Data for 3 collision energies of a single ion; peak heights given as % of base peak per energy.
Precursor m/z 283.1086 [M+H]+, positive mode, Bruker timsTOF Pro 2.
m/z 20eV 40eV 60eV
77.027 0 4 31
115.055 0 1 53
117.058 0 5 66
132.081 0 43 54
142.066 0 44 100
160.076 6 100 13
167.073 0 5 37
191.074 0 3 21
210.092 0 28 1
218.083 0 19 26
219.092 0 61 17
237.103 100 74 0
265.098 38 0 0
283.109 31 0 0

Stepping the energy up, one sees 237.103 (C15H13N2O+) lose its lead to 142.066 (C10H8N+).
Assigned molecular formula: C16H14N2O3. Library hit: 5-(7-methyl-2,3-dihydro-1H-indole-1-carbonyl)pyridine-2-carboxylic acid. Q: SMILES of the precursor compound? O=C(O)c1ccc(C(=O)N2CCc3cccc(C)c32)cn1.
